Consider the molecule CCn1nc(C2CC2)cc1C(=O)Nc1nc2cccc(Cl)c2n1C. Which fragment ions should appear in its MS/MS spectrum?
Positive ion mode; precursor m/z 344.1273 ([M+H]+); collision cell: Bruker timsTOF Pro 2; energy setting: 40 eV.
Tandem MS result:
77.039 [4] 81.045 [26] 82.066 [4] 95.061 [4] 97.077 [4] 109.076 [82]
135.056 [35] 137.108 [98] 163.087 [24] 182.048 [11] 208.028 [100] 316.096 [4]
